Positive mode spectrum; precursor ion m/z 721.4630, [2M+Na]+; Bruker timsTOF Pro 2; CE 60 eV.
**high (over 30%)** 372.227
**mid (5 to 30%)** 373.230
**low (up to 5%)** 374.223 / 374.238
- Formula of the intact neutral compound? C19H31N3O3
- Assign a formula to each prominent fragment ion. 372.227 C19H31N3NaO3+
- Rings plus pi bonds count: 6
